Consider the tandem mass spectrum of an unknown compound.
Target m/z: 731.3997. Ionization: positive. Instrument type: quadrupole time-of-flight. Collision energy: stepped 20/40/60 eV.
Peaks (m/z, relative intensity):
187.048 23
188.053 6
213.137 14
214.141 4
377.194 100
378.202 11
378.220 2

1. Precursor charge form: [2M+Na]+
2. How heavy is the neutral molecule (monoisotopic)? 354.2056
3. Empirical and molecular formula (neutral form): C20H26N4O2
4. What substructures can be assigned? methoxy, aniline nitrogen, urea, benzene ring, pyridine, piperidine
5. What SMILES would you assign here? COc1ncc(C)cc1NC(=O)N1CCC(N(C)c2ccccc2)CC1
